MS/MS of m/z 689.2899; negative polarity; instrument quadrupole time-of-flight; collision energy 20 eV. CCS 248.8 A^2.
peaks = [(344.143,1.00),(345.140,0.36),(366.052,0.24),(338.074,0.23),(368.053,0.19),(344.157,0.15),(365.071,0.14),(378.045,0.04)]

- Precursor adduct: [2M-H]-
- Neutral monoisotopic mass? 345.1489
- Chemical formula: C18H20FN3O3
- Which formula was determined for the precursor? C36H39F2N6O6-
- Unsaturation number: 10
